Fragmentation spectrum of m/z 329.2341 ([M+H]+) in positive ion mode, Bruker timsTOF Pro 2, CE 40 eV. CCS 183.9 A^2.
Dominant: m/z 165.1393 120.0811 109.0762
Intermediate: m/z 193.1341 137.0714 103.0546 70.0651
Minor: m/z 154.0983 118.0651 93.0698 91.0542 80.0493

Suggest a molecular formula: C19H28N4O
Identify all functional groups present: amide, pyrrolidine, pyrazole
Proposed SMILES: C1(c2ccc[nH]2)CCCN1C(=O)Cc1c(C)nn(CC(C)C)c1C
